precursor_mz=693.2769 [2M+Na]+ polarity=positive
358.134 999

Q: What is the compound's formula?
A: C17H19F2N3O2
Q: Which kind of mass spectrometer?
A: Bruker timsTOF Pro 2
Q: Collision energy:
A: 40 eV
Q: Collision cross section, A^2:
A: 263.5
